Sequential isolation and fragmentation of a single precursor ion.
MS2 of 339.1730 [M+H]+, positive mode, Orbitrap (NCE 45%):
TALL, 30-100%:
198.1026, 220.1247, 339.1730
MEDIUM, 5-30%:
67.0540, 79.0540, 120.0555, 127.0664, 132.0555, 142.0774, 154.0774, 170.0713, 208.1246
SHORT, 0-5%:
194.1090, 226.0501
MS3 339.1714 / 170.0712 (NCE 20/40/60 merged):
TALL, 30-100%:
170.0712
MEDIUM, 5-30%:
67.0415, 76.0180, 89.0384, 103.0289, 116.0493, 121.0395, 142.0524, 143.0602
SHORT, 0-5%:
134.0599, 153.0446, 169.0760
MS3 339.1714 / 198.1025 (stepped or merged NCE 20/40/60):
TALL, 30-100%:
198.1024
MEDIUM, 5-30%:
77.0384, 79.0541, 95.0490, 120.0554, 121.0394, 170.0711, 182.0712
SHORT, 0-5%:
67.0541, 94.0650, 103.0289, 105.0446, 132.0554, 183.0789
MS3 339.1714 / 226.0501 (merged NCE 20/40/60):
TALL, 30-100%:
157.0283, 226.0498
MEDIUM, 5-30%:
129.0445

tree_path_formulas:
C18H20FN6+, minus C8H12FN3 gives C10H8N3+
C18H20FN6+, minus C6H8FN3 gives C12H12N3+
Predicted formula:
C18H19FN6
Proposed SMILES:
CCc1ncnc(N2CCC3CN(c4ccc(C#N)cn4)CC32)c1F
Compound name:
6-[1-(6-ethyl-5-fluoropyrimidin-4-yl)-octahydropyrrolo[3,4-b]pyrrol-5-yl]pyridine-3-carbonitrile
